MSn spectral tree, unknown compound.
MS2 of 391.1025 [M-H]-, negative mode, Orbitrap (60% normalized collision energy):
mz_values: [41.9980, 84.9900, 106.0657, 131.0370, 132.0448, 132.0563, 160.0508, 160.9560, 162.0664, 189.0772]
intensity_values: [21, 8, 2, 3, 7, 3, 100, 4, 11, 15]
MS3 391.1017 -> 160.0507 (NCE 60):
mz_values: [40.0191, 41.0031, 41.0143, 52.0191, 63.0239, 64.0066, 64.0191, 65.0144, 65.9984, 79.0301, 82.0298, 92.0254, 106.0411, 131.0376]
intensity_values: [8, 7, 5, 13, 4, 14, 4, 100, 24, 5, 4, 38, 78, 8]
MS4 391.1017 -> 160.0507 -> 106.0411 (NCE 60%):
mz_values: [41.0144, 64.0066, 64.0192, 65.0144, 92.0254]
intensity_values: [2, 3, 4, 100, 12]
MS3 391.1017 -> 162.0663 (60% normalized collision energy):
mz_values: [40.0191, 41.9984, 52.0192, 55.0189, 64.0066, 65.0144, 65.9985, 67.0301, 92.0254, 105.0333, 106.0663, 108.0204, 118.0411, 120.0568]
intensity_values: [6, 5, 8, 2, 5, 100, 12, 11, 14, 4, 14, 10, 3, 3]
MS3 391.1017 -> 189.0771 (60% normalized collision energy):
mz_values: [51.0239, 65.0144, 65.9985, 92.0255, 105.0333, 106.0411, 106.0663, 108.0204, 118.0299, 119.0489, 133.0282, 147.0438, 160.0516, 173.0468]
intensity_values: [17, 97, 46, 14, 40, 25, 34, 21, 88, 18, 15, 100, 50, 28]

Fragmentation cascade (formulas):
C18H14F3N4O3- -(C10H8F3NO2)-> C8H6N3O- -(C3H2O)-> C5H4N3-
C18H14F3N4O3- -(C9H4N3O3)-> C9H10F3N-
FORMULA: C18H15F3N4O3
SMILES: c1(=O)c2c(nc3cc[nH]n13)CCN(C(=O)Cc1ccc(OC(F)(F)F)cc1)C2
